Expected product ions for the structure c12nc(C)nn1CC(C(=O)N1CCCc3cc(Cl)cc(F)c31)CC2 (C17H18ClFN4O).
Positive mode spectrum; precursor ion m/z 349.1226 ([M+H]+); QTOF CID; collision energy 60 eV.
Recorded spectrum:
MZ:78.035 int:6
MZ:110.072 int:36
MZ:122.072 int:7
MZ:135.049 int:41
MZ:136.088 int:100
MZ:148.057 int:38
MZ:149.064 int:35
MZ:151.080 int:14
MZ:156.002 int:8
MZ:158.017 int:25
MZ:159.049 int:8
MZ:162.072 int:33
MZ:163.080 int:35
MZ:170.018 int:15
MZ:177.059 int:15
MZ:182.018 int:17
MZ:183.997 int:40
MZ:184.033 int:13
MZ:186.049 int:11
MZ:198.049 int:56
